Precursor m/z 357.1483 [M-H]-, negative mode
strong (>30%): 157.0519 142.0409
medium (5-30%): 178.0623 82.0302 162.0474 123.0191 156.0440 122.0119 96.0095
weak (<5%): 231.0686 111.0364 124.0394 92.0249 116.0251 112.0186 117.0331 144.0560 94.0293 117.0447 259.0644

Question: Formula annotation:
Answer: C17H19FN6O2
Question: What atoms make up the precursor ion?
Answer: C17H18FN6O2-
Question: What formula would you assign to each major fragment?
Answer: 178.0623 C8H8N3O2-; 157.0519 C8H5N4-; 142.0409 C8H4N3-
Question: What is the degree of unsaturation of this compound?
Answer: 11
Question: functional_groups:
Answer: amide; lactam; tertiary amine; pyridine; pyrazole; aryl fluoride
Question: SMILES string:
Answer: CN1CC(N2CC(C(=O)Nc3ccn(-c4ncccc4F)n3)CC2=O)C1
Question: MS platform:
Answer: Bruker timsTOF Pro 2
Question: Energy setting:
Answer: 60 eV
Question: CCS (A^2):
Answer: 194.0
